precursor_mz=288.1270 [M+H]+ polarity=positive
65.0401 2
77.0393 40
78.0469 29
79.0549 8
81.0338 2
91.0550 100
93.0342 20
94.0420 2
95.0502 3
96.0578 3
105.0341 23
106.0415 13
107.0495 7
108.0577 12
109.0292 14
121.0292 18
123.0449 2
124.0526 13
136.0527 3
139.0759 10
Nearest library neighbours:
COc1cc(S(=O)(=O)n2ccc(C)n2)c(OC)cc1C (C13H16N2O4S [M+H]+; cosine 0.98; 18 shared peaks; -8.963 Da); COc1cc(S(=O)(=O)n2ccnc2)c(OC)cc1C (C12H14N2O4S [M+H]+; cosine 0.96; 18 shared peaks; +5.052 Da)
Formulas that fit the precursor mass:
C13H21NO4S (+2.1 ppm), C15H23Cl2N (-3.6 ppm), C7H22N5O3PS (+5.7 ppm), C14H22FNS2 (+6.8 ppm), C9H14F5N5 (+9.7 ppm); 26 CHNOPSFCl formulas within 10 ppm
Suggest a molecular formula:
C13H21NO4S
Substructure-indicative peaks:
77.0393 = phenyl
Enter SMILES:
COc1cc(S(=O)(=O)NCC(C)C)c(OC)cc1C
MS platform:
Bruker timsTOF Pro 2
Which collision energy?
60 eV
CCS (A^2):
164.6
